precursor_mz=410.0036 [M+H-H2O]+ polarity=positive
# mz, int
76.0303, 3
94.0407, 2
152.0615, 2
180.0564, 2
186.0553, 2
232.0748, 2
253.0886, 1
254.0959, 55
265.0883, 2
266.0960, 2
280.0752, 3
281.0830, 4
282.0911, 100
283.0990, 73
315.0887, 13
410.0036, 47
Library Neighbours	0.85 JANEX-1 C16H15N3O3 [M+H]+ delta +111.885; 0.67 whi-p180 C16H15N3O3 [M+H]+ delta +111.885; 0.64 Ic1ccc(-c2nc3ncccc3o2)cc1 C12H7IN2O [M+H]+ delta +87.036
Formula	C20H14INO2
Precursor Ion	C20H13INO+
Fragments	283.0990 C20H13NO+; 282.0911 C20H12NO+; 254.0959 C19H12N+
Neutral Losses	I (an iodine radical) to 283.0990; HI (hydrogen iodide) to 282.0911
Smiles	O=C1c2ccccc2C(O)(c2ccccc2)N1c1ccc(I)cc1
Instrument	Orbitrap ID-X
Collision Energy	stepped or merged NCE 20/45/60
